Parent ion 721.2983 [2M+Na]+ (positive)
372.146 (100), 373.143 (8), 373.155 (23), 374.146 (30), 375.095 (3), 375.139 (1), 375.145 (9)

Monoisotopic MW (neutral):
349.1557
Composition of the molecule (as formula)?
C18H24ClN3O2
MS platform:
Bruker timsTOF Pro 2
Collision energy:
stepped 20/40/60 eV
CCS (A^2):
276.4
